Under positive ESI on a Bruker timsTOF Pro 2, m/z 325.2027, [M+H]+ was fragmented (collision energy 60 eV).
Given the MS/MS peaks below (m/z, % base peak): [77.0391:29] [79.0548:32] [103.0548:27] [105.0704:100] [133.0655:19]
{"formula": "C19H24N4O", "smiles": "Cc1cc(C)cc(C(=O)N2CCC(c3n[nH]c(C4CC4)n3)CC2)c1", "name": "4-(5-cyclopropyl-1H-1,2,4-triazol-3-yl)-1-(3,5-dimethylbenzoyl)piperidine"}
